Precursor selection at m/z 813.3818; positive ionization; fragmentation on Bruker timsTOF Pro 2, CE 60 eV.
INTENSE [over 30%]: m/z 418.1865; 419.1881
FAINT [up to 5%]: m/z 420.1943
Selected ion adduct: [2M+Na]+
Exact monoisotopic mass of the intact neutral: 395.1957
Elemental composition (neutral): C21H25N5O3
